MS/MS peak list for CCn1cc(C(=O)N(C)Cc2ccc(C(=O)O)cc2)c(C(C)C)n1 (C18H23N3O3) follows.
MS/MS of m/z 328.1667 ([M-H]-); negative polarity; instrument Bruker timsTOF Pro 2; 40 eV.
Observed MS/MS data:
256.147 <1.00> "C15H18N3O-"
137.109 <0.62> "C8H13N2-"
194.130 <0.61> "C10H16N3O-"
157.054 <0.55> "C10H7NO-"
172.078 <0.20>
115.056 <0.13>
150.067 <0.13> "C7H8N3O-"
136.065 <0.12> "C7H8N2O-"
135.093 <0.05> "C8H11N2-"
164.083 <0.05> "C8H10N3O-"
121.041 <0.05> "C6H5N2O-"
108.034 <0.04>
